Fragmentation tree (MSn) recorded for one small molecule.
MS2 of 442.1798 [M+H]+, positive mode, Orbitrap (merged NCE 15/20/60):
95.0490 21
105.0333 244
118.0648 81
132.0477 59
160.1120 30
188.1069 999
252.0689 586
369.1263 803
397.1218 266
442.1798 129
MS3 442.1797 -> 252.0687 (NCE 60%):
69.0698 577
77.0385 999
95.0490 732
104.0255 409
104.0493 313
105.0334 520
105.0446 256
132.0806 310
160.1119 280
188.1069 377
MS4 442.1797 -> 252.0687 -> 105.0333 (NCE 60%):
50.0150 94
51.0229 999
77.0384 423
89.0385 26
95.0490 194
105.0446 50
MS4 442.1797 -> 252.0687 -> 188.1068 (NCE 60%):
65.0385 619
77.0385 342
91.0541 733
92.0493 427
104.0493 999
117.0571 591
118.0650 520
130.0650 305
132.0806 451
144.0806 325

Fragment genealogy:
C23H28N3O4S+ -(C11H14N2O)-> C12H14NO3S+ -(C5H9NO2S)-> C7H5O+
What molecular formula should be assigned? C23H27N3O4S. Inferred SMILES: CCNC(=O)C1Cc2ccccc2N1C(=O)c1ccc(S(=O)(=O)N2CCCCC2)cc1.
